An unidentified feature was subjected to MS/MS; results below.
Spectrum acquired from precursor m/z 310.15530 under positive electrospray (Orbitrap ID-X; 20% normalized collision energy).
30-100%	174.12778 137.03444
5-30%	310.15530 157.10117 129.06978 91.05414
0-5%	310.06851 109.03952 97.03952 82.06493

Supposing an [M+H]+ ion, M works out to 310.15530 - 1.0073 = 309.1480 Da.
Entry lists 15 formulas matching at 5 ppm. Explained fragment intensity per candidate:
C18H19N3O2 +1.0 ppm, 100%
C8H17F2N9O2 +2.3 ppm, 75%
C15H20FN3O3 -2.7 ppm, 100%
Tied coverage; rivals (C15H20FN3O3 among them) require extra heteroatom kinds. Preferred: C18H19N3O2, +1.0 ppm, RDBE 11.
Top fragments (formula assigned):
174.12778 C12H16N+, loss of C6H4N2O2
157.10117 C12H13+, loss of C6H7N3O2
137.03444 C6H5N2O2+, loss of C12H15N
129.06978 C10H9+, loss of C8H11N3O2
109.03952 C5H5N2O+, loss of C13H15NO
91.05414 C7H7+, loss of C11H13N3O2; benzyl/tropylium
Identity: 2-(2-oxo-2-{6-phenyl-2-azaspiro[3.3]heptan-2-yl}ethyl)-2,3-dihydropyridazin-3-one, C18H19N3O2, structure O=C(Cn1ncccc1=O)N1CC2(CC(c3ccccc3)C2)C1.
